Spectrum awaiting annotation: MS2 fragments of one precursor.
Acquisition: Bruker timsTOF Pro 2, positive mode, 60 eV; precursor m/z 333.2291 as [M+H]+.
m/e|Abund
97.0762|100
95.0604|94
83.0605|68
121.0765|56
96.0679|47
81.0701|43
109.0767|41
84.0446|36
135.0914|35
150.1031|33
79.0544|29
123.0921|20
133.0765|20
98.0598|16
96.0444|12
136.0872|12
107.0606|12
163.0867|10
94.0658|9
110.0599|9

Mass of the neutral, [M+H]+ basis: 333.2291 - 1.0073 = 332.2218 Da
Taking C18H28N4O2 from the 16 candidates at 10 ppm (+1.8 ppm error, RDBE 7).
Can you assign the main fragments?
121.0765 C7H9N2+, loss of C11H20N2O2
109.0767 C6H9N2+, loss of C12H20N2O2
97.0762 C5H9N2+, loss of C13H20N2O2
96.0679 C5H8N2+, loss of C13H21N2O2
95.0604 C5H7N2+, loss of C13H22N2O2
83.0605 C4H7N2+, loss of C14H22N2O2
81.0701 C6H9+, loss of C12H20N4O2
So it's Cn1ccnc1C1C(NC2COC(C)(C)C2)CCC(=O)N1C1CC1, which fits C18H28N4O2.
